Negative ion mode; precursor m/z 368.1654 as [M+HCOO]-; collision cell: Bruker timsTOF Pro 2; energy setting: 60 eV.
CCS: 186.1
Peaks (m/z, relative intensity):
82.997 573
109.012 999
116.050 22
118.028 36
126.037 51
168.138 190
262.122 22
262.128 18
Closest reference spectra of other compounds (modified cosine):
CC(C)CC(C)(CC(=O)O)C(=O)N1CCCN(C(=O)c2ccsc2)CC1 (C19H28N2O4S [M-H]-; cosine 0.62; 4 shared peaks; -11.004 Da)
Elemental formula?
C16H25N3O2S
Fragment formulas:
168.138 C10H18NO-, 109.012 C6H5S-, 82.997 C4H3S-
Functional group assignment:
amide, urea, thiophene
Structure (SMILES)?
CC1CCC(C)(NC(=O)CC(NC(N)=O)c2cccs2)CC1
